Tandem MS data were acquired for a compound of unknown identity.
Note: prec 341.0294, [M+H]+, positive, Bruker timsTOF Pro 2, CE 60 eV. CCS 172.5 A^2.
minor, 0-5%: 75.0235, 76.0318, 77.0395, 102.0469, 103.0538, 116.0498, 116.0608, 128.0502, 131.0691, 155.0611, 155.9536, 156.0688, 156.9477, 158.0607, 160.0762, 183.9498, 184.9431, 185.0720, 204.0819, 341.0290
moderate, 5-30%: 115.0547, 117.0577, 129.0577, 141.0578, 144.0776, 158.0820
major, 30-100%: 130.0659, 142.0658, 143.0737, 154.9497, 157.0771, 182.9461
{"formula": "C17H13BrN2O", "groups": "amide; benzene ring; pyridine; aryl bromide", "smiles": "n1cccc2cc(CNC(=O)c3ccccc3Br)ccc12"}
